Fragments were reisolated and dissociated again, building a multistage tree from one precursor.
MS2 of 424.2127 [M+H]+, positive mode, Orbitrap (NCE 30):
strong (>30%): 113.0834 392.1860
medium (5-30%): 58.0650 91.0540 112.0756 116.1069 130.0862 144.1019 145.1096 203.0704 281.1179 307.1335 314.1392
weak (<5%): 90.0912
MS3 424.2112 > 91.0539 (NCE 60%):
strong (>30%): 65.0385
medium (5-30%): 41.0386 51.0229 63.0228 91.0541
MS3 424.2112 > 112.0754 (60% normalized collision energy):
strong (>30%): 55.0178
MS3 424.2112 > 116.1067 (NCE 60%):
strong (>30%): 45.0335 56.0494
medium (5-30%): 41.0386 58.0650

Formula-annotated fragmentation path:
C25H30NO5+ -(C18H23NO5)-> C7H7+
C25H30NO5+ -(C19H20O4)-> C6H10NO+
C25H30NO5+ -(C19H16O4)-> C6H14NO+
1. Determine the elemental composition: C25H29NO5
2. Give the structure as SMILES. COCCCNC(=O)C(C)Oc1cc(C)cc2oc(=O)c(Cc3ccccc3)c(C)c12
3. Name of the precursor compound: 2-[(3-benzyl-4,7-dimethyl-2-oxo-2H-chromen-5-yl)oxy]-N-(3-methoxypropyl)propanamide
